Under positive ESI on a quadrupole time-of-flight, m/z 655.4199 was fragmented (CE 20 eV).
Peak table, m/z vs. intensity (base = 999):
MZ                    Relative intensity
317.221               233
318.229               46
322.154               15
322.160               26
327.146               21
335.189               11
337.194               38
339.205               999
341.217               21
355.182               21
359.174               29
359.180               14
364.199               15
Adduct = [2M+Na]+
Formula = C19H28N2O2
